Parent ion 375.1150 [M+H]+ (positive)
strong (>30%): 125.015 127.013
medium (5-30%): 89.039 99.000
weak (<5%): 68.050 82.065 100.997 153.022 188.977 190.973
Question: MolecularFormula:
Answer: C16H23ClN2O4S
Question: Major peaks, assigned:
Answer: 188.977 C7H6ClO2S+; 125.015 C7H6Cl+; 89.039 C7H5+
Question: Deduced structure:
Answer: S(=O)(=O)(c1cccc(C)c1Cl)N1CCC(N(CC)CC(=O)O)CC1
Question: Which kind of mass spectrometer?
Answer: Bruker timsTOF Pro 2
Question: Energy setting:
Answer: 60 eV
Question: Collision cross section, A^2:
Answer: 182.3
